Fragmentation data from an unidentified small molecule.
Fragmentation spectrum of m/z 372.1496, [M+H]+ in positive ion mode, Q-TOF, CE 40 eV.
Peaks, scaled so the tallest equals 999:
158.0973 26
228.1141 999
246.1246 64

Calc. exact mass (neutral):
371.1416
Formula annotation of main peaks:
228.1141 C13H14N3O+
Fragment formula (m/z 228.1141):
C13H14N3O+
What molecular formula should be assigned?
C18H21N5O2S
Which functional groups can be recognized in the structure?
amide; methoxy; benzene ring; thiazole
Proposed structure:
COCc1csc(NC(=O)c2nc(C)n(-c3ccccc3C(C)C)n2)n1
Molecule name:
N-[4-(methoxymethyl)-1,3-thiazol-2-yl]-5-methyl-1-[2-(propan-2-yl)phenyl]-1H-1,2,4-triazole-3-carboxamide
